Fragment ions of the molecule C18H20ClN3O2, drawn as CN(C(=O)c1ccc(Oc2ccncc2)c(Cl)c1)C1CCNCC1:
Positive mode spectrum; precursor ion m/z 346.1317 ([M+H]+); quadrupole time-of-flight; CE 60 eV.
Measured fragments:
> 30 %: 141.0577 [C10H7N+] 204.0216 [C11H7ClNO+] 205.0287 206.0363 263.0590 [C13H12ClN2O2+] | 5–30 %: 170.0602 [C11H8NO+]
Collision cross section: 195.3
